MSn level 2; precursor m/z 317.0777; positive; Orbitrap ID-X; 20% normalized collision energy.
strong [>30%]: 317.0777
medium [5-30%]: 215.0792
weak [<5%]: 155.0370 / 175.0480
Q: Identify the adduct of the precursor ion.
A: [M+H]+
Q: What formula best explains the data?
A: C13H12ClF3N4
Q: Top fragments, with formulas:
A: 215.0792 C10H10F3N2+; 175.0480 C7H6F3N2+; 155.0370 C7H8ClN2+
Q: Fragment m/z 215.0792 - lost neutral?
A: C3H3ClN2
Q: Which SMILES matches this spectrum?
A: FC(F)(F)c1ccc(N2CC(Cn3cc(Cl)cn3)C2)nc1
